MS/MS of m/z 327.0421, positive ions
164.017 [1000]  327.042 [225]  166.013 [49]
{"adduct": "[M+H]+", "candidate_formulas": "C13H8F2N2O6 (-0.7 ppm), C14H9F3N2O2S (+3.5 ppm), C8H11F5N2O4S (-3.5 ppm); 111 CHNOPSFCl formulas within 10 ppm", "formula": "C14H9F3N2O2S", "name": "1-{[2-(furan-3-yl)-1,3-thiazol-4-yl]methyl}-5-(trifluoromethyl)-1,2-dihydropyridin-2-one", "smiles": "O=c1ccc(C(F)(F)F)cn1Cc1csc(-c2ccoc2)n1", "instrument": "Bruker timsTOF Pro 2", "collision_energy": "20 eV", "ccs": "166.0"}
